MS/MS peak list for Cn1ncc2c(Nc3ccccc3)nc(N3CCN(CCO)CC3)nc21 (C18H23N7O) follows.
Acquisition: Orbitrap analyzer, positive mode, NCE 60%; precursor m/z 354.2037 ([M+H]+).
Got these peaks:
{"peak_list": [[267.1349, 100], [224.0929, 90], [70.0650, 9], [88.0755, 8], [225.1135, 6], [199.0977, 6], [293.1508, 5], [182.0712, 5]]}
